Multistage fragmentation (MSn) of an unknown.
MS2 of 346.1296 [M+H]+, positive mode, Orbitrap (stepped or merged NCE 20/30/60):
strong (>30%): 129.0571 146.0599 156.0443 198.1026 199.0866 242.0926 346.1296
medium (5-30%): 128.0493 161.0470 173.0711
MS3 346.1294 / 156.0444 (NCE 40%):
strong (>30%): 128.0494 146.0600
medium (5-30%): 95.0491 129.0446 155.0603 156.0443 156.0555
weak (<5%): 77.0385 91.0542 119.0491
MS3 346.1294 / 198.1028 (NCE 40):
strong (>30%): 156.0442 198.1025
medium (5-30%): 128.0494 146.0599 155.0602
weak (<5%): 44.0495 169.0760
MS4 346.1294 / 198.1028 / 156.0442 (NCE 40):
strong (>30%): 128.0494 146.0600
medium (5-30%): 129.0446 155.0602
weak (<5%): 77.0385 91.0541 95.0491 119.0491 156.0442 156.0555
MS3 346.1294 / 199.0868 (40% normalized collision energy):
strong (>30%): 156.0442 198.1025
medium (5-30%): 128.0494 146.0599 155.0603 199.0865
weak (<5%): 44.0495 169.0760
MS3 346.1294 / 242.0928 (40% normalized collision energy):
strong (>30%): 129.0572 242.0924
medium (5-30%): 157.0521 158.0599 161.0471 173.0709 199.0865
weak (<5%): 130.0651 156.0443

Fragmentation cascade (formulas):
C19H16N5O2+, minus C9H10N4O gives C10H6NO+
C19H16N5O2+, minus C7H5N3O gives C12H11N2O+
1. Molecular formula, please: C19H15N5O2
2. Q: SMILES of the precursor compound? c1ccc2c(=O)n(CCNC(=O)c3ccc4ncccc4c3)nnc2c1
